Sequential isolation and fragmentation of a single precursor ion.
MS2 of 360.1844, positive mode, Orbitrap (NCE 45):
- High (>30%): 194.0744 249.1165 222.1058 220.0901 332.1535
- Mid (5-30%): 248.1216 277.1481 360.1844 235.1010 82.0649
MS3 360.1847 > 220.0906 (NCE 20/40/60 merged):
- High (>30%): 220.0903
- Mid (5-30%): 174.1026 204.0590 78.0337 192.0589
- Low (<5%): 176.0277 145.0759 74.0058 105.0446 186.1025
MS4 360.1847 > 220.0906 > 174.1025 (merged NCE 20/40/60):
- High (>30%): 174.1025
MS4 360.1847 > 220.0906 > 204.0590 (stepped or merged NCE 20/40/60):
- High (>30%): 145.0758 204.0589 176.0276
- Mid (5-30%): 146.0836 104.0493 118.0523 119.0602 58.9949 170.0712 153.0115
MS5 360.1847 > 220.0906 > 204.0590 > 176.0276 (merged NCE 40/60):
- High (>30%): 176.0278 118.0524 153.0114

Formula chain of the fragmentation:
C18H26N5OS+ -(C7H12N2O)-> C11H14N3S+ -(CH2S)-> C10H12N3+
C18H26N5OS+ -(C7H12N2O)-> C11H14N3S+ -(CH4)-> C10H10N3S+ -(C2H4)-> C8H6N3S+
adduct	[M+H]+
formula	C18H25N5OS
smiles	n1c(C2CCC2)cc(N2CCN(Cc3cc(C)on3)CC2)nc1SC
